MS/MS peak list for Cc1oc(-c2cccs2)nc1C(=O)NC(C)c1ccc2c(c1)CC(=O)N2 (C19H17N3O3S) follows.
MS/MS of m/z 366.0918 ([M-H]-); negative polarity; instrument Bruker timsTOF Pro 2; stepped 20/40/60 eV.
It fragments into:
157.053		7
158.061		100 <C10H8NO->
207.022		11 <C9H7N2O2S->
366.091		15 <C19H16N3O3S->
Ion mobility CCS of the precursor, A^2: 204.2
